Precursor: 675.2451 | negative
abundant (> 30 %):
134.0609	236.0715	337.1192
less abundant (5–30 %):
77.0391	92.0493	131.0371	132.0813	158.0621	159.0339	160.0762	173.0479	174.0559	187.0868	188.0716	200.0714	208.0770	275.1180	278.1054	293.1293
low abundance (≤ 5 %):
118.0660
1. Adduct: [2M-H]-
2. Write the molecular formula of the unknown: C19H18N2O4
3. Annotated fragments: 337.1192 C19H17N2O4-, 293.1293 C18H17N2O2-, 275.1180 C18H15N2O-, 160.0762 C10H10NO-, 134.0609 C8H8NO-
4. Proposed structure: CN(C(=O)c1cccc(C(=O)O)c1)C1CCN(c2ccccc2)C1=O
5. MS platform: Bruker timsTOF Pro 2
6. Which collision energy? 60 eV
7. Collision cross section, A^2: 249.7
